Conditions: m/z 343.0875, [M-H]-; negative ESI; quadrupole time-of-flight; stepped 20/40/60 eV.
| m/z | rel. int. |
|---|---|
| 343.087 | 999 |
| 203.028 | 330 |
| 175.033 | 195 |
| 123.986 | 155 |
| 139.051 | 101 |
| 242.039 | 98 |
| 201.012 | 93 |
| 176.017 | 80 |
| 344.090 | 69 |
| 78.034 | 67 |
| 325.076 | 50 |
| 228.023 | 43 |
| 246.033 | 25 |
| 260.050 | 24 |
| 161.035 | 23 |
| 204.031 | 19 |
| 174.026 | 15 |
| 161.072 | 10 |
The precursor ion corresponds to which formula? C16H15N4O3S-. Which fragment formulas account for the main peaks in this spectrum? 242.039 C12H8N3OS-, 203.028 C10H7N2OS-, 175.033 C9H7N2S-, 139.051 C6H7N2O2-, 123.986 C5H2NOS-. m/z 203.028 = C10H7N2OS-. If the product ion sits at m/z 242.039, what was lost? C4H7NO2. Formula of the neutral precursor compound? C16H16N4O3S. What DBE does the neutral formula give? 11. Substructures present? amide; pyridine; thiophene. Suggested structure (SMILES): O=C(CNC(=O)c1sccc1NC(=O)c1ccncc1)NC1CC1. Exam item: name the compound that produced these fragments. N-(2-{[(cyclopropylcarbamoyl)methyl]carbamoyl}thiophen-3-yl)pyridine-4-carboxamide.
